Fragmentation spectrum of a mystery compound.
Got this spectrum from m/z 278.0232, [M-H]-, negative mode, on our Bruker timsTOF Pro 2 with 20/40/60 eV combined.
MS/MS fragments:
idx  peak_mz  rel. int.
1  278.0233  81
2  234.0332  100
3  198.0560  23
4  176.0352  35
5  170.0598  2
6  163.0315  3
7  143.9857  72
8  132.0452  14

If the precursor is [M-H]-, then M = 278.0232 + 1.0073 = 279.0305 Da.
47 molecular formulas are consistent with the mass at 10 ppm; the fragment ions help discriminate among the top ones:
C9H11FNO6P -1.2 ppm, 100%
C13H10ClNO4 +2.3 ppm, 100%
C12H10NO5P +2.9 ppm, 100%
C10H7FN5O2P -6.0 ppm, 100%
Product-ion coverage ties C13H10ClNO4 with C12H10NO5P; formula assigned as C13H10ClNO4 (+2.3 ppm, RDBE 9).
Top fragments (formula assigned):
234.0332 C12H9ClNO2-, loss of carbon dioxide (CO2)
198.0560 C12H8NO2-, loss of CHClO2
176.0352 C9H6NO3-, loss of C4H3ClO
143.9857 C5H3ClNO2-, loss of C8H6O2
132.0452 C8H6NO-, loss of C5H3ClO3
Fragmentation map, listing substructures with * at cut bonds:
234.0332 *c1cccc(CNC(=O)c2ccc(Cl)o2)c1
198.0560 *c1cccc(CNC(=O)c2ccc(*)o2)c1
176.0352 *C(=O)NCc1cccc(C(=O)O)c1
143.9857 *NC(=O)c1ccc(Cl)o1
Structure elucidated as O=C(O)c1cccc(CNC(=O)c2ccc(Cl)o2)c1; its formula is C13H10ClNO4.
